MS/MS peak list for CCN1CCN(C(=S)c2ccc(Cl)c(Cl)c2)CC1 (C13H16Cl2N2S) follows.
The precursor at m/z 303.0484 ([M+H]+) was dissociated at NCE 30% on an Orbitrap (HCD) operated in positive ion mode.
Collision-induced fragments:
Peak m/z	rel_int	assignment
257.9904	100	C11H10Cl2NS+
188.9327	70	C7H3Cl2S+
231.9749	49	C9H8Cl2NS+
72.0807	13	C4H10N+
303.0486	11	C13H17Cl2N2S+
113.1073	5	C6H13N2+
260.0060	5	C11H12Cl2NS+
269.0611	2
197.9873	2
